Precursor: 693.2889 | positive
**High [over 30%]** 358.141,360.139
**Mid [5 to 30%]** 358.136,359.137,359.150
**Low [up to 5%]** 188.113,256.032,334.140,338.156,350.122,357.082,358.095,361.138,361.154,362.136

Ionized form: [2M+Na]+
Based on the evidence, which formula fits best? C16H22ClN5O
Instrument: Bruker timsTOF Pro 2
Energy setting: 40 eV
Collision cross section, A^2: 246.3
